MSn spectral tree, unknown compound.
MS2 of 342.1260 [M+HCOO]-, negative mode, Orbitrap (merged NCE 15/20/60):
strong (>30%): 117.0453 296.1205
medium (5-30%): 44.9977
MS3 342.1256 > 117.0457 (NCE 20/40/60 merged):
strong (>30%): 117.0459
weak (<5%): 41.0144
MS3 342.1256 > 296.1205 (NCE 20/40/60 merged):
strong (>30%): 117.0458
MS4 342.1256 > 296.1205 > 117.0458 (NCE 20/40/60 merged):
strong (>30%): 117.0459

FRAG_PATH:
C18H17FN3O3- -(C11H12FNO3)-> C7H5N2-
C18H17FN3O3- -(CH2O2)-> C17H15FN3O- -(C10H10FNO)-> C7H5N2-
Give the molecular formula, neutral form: C17H16FN3O
Proposed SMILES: CC(Cn1ncc2ccccc21)C(=O)Nc1ccc(F)cc1
